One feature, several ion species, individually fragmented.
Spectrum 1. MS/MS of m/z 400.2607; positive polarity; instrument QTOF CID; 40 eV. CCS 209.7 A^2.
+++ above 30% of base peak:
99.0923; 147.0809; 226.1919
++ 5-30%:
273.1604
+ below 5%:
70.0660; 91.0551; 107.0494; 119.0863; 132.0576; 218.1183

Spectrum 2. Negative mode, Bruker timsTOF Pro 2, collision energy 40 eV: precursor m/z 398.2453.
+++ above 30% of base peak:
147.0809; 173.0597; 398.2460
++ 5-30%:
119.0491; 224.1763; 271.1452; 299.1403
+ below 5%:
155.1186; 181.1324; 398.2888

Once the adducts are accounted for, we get 399.2534 from 400.2607 as [M+H]+, 399.2526 from 398.2453 as [M-H]-.
1. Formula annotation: C23H33N3O3
2. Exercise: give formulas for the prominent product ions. from the [M-H]- precursor, 299.1403 C17H19N2O3-; 224.1763 C12H22N3O-; 173.0597 C11H9O2-; 147.0809 C10H11O-; 119.0491 C8H7O-
3. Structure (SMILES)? O=C(CN1CCN(C(=O)C2CCCc3c(O)cccc32)CC1)NC1CCCCC1
